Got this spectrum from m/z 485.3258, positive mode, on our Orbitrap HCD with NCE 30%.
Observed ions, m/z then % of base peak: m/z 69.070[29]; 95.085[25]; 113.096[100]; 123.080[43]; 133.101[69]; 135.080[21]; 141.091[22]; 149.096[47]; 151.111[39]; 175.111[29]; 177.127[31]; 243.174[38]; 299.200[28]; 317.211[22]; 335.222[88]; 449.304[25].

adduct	[M+H-2H2O]+
neutral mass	520.3400
diagnostic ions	69.070 = prenyl cation
formula	C30H48O7
class	Lipids and lipid-like molecules > Steroids and steroid derivatives
groups	ketone, alcohol, steroid-type tetracycle
name	Cucurbitacin IIb
smiles	CC(C)(O)CCC(=O)C(C)(O)C1C(O)CC2(C)C3CC=C4C(CC(O)C(O)C4(C)C)C3(C)C(=O)CC12C
main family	Cucurbitaceae
